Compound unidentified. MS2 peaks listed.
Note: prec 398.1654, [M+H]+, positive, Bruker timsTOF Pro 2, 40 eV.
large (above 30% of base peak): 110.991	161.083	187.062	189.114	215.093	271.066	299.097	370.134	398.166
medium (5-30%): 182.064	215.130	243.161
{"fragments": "370.134 C18H20N5O2S+; 243.161 C14H19N4+; 215.093 C11H11N4O+; 189.114 C10H13N4+; 187.062 C9H7N4O+; 182.064 C9H12NOS+; 161.083 C8H9N4+; 110.991 C5H3OS+", "formula": "C20H23N5O2S", "rdbe": "12", "smiles": "CC(C)C(NC(=O)c1cccs1)C(=O)Nc1ccc2nnc(C3CCC3)n2c1"}
